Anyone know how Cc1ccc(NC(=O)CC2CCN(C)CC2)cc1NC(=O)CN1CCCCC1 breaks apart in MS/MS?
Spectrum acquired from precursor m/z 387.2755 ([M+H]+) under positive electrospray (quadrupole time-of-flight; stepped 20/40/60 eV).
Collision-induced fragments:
#m/z|intensité
70.065|4
83.049|2
96.081|26
98.097|82
140.107|42
387.276|100
